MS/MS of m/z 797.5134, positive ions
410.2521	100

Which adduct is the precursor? [2M+Na]+
State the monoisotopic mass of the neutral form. 387.2634
Determine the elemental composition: C21H33N5O2
Precursor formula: C42H66N10NaO4+
Assign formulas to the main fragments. 410.2521 C21H33N5NaO2+
Which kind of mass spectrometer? Bruker timsTOF Pro 2
Collision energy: 40 eV
CCS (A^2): 293.8
